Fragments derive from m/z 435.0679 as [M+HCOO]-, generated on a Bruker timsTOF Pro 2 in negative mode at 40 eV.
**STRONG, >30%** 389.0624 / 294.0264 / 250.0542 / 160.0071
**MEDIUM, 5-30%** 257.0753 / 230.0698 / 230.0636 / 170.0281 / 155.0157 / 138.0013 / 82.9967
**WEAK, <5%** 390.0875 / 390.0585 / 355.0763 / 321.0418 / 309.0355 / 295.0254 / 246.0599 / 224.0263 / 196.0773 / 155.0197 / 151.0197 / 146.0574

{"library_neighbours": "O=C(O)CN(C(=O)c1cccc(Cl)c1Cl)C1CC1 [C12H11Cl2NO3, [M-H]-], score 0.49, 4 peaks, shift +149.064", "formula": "C18H18N2O4S2", "precursor_ion": "C19H19N2O6S2-", "smiles": "Cc1ccc(S(=O)(=O)NCc2ccco2)cc1C(=O)NCc1cccs1"}
